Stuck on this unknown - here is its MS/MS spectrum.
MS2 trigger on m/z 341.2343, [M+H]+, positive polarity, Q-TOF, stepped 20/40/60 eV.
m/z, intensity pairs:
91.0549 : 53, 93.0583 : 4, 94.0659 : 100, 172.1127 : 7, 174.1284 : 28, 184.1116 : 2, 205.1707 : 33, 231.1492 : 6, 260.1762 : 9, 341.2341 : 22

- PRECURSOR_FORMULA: C20H29N4O+
- The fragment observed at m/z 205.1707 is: C13H21N2+
- Indicative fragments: 91.0549 = benzyl/tropylium
- Proposed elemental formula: C20H28N4O
- Substructure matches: tertiary amine, urea, benzene ring, piperidine
- SMILES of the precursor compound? CN(C(=O)NCc1cccn1C)C1CCN(Cc2ccccc2)CC1
